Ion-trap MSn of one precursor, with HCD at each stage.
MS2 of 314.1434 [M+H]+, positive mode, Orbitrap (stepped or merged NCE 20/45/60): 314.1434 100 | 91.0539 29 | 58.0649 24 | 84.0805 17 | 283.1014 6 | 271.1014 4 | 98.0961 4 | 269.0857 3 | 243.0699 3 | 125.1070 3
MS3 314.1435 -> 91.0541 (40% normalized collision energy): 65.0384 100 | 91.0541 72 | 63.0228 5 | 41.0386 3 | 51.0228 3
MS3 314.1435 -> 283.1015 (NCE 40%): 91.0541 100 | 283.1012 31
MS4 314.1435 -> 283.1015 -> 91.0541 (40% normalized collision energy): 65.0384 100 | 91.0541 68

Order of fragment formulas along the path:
C16H20N5S+ -(C9H13N5S)-> C7H7+
C16H20N5S+ -(CH5N)-> C15H15N4S+ -(C8H8N4S)-> C7H7+
Empirical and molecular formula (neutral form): C16H19N5S
Proposed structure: CN1CCCC(c2nnc3sc(Cc4ccccc4)nn23)C1
